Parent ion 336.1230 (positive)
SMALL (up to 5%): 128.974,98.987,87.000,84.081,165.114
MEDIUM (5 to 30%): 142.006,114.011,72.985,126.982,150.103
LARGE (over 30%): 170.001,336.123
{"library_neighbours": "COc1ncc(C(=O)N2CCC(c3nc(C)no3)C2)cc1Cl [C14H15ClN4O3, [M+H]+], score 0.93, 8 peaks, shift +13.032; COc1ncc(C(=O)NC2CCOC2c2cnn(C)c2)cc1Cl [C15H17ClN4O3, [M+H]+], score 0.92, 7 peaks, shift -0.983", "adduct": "[M+H]+", "formula": "C15H18ClN5O2", "fragments": "170.001 C7H5ClNO2+, 150.103 C8H12N3+, 142.006 C6H5ClNO+, 114.011 C5H5ClN+, 98.987 C4H2ClN+", "smiles": "c1(C)nc(C2CCCCN2C(=O)c2cnc(OC)c(Cl)c2)n[nH]1", "name": "3-chloro-2-methoxy-5-[2-(5-methyl-1H-1,2,4-triazol-3-yl)piperidine-1-carbonyl]pyridine", "instrument": "Bruker timsTOF Pro 2", "collision_energy": "20/40/60 eV combined", "ccs": "182.4"}
